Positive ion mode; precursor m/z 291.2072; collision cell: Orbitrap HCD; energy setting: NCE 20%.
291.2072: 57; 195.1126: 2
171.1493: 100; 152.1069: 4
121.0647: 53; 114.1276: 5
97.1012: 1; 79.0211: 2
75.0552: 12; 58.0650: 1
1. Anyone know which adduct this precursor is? [M+H]+
2. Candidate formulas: C17H26N2O2 (+1.7 ppm), C14H27FN2O3 (-2.2 ppm), C16H31ClO2 (-4.6 ppm); 6 CHNOPSFCl formulas within 5 ppm
3. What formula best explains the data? C17H26N2O2
4. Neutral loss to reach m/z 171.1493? C8H8O
5. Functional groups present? phenol; urea; benzene ring
6. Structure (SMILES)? CC(c1cccc(O)c1)N(C)C(=O)NC1CCCCCC1
